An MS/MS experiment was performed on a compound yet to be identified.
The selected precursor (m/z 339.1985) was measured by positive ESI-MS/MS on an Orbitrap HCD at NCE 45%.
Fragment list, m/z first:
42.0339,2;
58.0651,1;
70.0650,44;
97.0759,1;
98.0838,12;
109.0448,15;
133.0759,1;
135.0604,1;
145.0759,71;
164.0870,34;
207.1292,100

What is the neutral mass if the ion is [M+H]+? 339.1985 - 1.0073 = 338.1912 Da.
15 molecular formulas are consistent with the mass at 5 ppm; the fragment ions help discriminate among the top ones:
C20H23FN4 +1.6 ppm, 100%
C17H24F2N4O -1.8 ppm, 100%
C10H21F3N10 +2.8 ppm, 62%
C19H28ClFN2 -3.8 ppm, 100%
Coverage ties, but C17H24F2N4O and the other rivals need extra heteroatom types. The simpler C20H23FN4 is right (+1.6 ppm; RDBE 11).
Diagnostic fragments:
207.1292 C12H16FN2+, loss of C8H8N2
164.0870 C10H11FN+, loss of C10H13N3
145.0759 C9H9N2+, loss of C11H15FN2
109.0448 C7H6F+, loss of C13H18N4; fluorobenzyl
98.0838 C5H10N2+, loss of C15H14FN2
70.0650 C4H8N+, loss of C16H16FN3
Structural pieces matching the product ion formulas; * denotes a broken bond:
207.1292 *CN1CCN(Cc2cccc(F)c2)CC1
145.0759 *Cc1nc2ccccc2n1C
109.0448 *Cc1cccc(F)c1
Candidate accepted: Cn1c(CN2CCN(Cc3cccc(F)c3)CC2)nc2ccccc21, C20H23FN4.
